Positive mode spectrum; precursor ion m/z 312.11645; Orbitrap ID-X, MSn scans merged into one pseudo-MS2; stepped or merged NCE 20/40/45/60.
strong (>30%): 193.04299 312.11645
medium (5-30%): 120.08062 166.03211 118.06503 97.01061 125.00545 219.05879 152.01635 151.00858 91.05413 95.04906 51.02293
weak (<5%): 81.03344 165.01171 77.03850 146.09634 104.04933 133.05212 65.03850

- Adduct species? [M+H]+
- Which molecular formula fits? C17H17N3OS
- Assigned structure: Oc1ccc2nc(N3CCN(c4ccccc4)CC3)sc2c1
